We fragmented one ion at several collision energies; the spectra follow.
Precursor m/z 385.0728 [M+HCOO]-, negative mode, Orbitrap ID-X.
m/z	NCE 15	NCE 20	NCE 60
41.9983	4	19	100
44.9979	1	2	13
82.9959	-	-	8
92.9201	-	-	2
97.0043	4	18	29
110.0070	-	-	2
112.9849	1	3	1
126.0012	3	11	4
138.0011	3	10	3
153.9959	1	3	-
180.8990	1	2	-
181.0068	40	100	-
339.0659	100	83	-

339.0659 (C15H11N6O2S-) dominates at low energy and 41.9983 (CNO-) at high energy.
Q: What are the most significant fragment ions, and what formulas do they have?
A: 339.0659 C15H11N6O2S-, 41.9983 CNO-
Q: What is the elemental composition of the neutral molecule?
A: C15H12N6O2S
Q: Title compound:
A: N-{[3-(1-methyl-1H-1,2,3-benzotriazol-6-yl)-1,2,4-oxadiazol-5-yl]methyl}thiophene-2-carboxamide
Q: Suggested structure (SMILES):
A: Cn1nnc2ccc(-c3noc(CNC(=O)c4cccs4)n3)cc21
